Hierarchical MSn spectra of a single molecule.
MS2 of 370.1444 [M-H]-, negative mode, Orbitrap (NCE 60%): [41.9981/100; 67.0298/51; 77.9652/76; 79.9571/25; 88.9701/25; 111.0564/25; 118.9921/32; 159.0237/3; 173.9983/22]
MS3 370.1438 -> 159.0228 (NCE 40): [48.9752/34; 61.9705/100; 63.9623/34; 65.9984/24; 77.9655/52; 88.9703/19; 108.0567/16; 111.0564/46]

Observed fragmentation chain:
C16H24N3O5S- -(C11H17NO3)-> C5H7N2O2S-
1. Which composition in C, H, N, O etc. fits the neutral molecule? C16H25N3O5S
2. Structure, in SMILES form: S(=O)(=O)(NC(=O)CC1CCOC(C(C)C)C1)c1cnn2c1OCCC2
